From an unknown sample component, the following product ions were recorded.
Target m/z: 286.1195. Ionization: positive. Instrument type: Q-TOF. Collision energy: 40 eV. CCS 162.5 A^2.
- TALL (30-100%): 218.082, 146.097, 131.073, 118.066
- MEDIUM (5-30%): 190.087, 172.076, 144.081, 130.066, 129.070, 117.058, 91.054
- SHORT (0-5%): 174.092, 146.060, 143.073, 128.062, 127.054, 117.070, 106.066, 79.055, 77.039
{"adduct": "[M+H]+", "formula": "C15H15N3O3", "groups": "carboxylic acid; lactam; benzene ring; pyrazole", "smiles": "O=C(O)C1CC(=O)N(c2cccc(Cn3cccn3)c2)C1"}
